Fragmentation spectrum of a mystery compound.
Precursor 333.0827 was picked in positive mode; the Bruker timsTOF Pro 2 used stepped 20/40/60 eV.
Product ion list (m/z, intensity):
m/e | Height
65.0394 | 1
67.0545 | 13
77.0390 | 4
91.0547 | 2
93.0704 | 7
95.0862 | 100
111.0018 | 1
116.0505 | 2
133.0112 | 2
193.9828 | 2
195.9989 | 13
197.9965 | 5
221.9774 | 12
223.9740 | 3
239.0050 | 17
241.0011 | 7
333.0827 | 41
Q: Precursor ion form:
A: [M+H-NH3]+
Q: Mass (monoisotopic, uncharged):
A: 349.1016
Q: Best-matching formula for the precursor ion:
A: C17H18ClN2OS+
Q: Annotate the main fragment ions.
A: 239.0050 C10H8ClN2OS+, 221.9774 C10H5ClNOS+, 195.9989 C9H7ClNS+, 95.0862 C7H11+, 67.0545 C5H7+
Q: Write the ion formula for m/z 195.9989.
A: C9H7ClNS+
Q: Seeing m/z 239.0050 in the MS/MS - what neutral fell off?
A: C7H10
Q: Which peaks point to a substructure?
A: 77.0390 = phenyl
Q: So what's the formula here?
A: C17H20ClN3OS
Q: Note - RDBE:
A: 9
Q: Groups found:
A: amide; primary amine; benzene ring; aryl chloride
Q: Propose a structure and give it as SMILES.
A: CC1(N)CCC(NC(=O)c2cc(-c3ccc(Cl)cc3)ns2)CC1
